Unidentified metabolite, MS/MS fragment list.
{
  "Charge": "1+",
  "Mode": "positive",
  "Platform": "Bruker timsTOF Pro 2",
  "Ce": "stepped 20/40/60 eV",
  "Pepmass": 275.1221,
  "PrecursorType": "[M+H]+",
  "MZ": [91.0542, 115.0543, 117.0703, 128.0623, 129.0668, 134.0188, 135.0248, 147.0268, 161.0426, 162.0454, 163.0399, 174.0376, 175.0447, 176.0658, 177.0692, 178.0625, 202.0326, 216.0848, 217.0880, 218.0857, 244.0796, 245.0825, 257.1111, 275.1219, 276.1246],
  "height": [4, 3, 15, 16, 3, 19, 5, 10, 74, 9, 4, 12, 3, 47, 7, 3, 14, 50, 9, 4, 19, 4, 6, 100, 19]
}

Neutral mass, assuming [M+H]+: 275.1221 - 1.0073 = 274.1148 Da.
With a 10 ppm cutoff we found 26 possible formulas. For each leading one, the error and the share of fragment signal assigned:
C9H17F3N2O4 +2.9 ppm, 51%
C15H18N2OS +3.1 ppm, 80%
C8H15FN8S +8.7 ppm, 49%
Since C15H18N2OS explains more fragment intensity than any rival, it was chosen (+3.1 ppm, RDBE 8).
Diagnostic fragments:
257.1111 C15H17N2S+, loss of water (H2O)
244.0796 C14H14NOS+, loss of methylamine (CH5N)
216.0848 C13H14NS+, loss of C2H5NO
202.0326 C11H8NOS+, loss of C4H11N
174.0376 C10H8NS+, loss of C5H11NO
117.0703 C9H9+, loss of C6H10N2OS
91.0542 C7H7+, loss of C8H12N2OS; benzyl/tropylium
Q: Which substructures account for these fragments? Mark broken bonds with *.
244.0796 *C(=O)Cc1nc(-c2ccc(C(C)C)cc2)cs1
216.0848 *Cc1nc(-c2ccc(C(C)C)cc2)cs1
202.0326 *C(=O)Cc1nc(-c2ccc(*)cc2)cs1
174.0376 *Cc1nc(-c2ccc(*)cc2)cs1
Matched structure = N-methyl-2-{4-[4-(propan-2-yl)phenyl]-1,3-thiazol-2-yl}acetamide, C15H18N2OS, CNC(=O)Cc1nc(-c2ccc(C(C)C)cc2)cs1
